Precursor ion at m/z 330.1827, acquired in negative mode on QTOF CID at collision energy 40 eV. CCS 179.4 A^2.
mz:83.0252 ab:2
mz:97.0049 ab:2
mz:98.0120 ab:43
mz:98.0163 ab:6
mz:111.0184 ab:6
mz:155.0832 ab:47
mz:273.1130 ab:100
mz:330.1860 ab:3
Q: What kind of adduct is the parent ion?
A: [M-H]-
Q: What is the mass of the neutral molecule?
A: 331.1896
Q: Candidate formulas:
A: C18H25N3O3 (+1.2 ppm), C13H25F4N3O2 (+5.1 ppm), C18H25F4N (-7.1 ppm); 24 CHNOPSFCl formulas within 10 ppm
Q: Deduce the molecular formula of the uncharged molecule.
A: C18H25N3O3
Q: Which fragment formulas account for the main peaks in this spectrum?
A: 273.1130 C14H15N3O3-, 155.0832 C7H11N2O2-, 98.0163 C8H2-, 98.0120 C3H2N2O2-
Q: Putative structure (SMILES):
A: CN(C)C(=O)c1cccc(CCN2C(=O)NC(C(C)(C)C)C2=O)c1
